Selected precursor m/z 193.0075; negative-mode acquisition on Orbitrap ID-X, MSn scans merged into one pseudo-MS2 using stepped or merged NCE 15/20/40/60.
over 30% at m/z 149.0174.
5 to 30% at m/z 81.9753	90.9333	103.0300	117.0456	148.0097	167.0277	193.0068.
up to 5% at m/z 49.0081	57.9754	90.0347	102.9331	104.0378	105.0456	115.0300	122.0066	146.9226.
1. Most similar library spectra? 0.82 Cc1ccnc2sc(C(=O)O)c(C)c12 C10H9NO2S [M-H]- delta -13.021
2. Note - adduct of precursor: [M-H]-
3. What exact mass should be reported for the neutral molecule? 194.0150
4. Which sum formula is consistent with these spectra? C8H6N2O2S
5. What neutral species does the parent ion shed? CO2 (carbon dioxide) to 149.0174
6. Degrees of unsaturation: 7
7. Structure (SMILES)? s1cc(C)c2ncnc(C(=O)O)c12
8. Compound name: 7-methylthieno[3,2-d]pyrimidine-4-carboxylic acid
